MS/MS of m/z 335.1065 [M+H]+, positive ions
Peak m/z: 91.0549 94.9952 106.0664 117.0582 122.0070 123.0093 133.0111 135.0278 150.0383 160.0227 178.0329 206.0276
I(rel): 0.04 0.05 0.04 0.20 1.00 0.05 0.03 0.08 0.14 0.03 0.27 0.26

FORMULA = C16H18N2O4S
SMILES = CC1Sc2ccc(C(=O)N3CCCC(C(=O)O)C3)cc2NC1=O
INSTRUMENT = Bruker timsTOF Pro 2
COLLISION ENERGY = 60 eV
CCS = 179.7
